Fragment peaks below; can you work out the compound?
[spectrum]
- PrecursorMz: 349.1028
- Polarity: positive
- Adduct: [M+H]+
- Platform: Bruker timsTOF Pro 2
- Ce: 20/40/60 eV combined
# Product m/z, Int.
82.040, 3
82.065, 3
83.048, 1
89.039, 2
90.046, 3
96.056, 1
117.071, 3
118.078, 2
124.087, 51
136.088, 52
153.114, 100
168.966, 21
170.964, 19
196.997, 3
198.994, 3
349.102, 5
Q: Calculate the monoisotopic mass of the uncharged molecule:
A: 348.0950
Q: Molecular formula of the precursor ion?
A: C16H22BrN4+
Q: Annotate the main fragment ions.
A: 196.997 C9H10Br+; 153.114 C7H13N4+; 136.088 C7H10N3+; 124.087 C6H10N3+
Q: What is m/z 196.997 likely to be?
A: C9H10Br+
Q: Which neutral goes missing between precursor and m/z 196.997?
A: C7H12N4
Q: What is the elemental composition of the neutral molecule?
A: C16H21BrN4
Q: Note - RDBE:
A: 8
Q: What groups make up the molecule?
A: secondary amine, benzene ring, aryl bromide
Q: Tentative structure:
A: CC(C)(NCc1nnc2n1CCCC2)c1ccccc1Br
